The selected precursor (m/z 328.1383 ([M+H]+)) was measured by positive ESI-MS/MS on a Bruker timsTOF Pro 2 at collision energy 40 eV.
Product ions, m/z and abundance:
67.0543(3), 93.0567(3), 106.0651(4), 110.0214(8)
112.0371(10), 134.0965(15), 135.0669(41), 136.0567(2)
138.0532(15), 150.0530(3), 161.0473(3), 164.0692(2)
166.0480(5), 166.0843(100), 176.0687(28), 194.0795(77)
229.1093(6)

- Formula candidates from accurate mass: C14H16F3N5O (+1.0 ppm), C13H23F2NO4S (-1.7 ppm), C11H17N7O5 (+5.8 ppm); 44 CHNOPSFCl formulas within 10 ppm
- MolecularFormula: C14H16F3N5O
- Formula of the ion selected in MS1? C14H17F3N5O+
- Neutral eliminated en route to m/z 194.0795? C6H6N4
- Structure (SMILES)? O=C(Nc1ccnc2ccnn12)C1CCN(CC(F)(F)F)CC1
